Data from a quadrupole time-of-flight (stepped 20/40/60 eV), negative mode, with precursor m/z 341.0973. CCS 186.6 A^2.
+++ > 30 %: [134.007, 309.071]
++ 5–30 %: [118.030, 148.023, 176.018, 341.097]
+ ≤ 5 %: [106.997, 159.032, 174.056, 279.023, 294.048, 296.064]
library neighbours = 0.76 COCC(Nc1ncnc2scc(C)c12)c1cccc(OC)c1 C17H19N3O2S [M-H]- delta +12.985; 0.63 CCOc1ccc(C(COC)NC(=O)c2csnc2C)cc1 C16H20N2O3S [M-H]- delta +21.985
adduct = [M-H]-
neutral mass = 342.1038
formula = C18H18N2O3S
precursor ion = C18H17N2O3S-
smiles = COCC(NC(=O)c1ccc2ncsc2c1)c1cccc(OC)c1
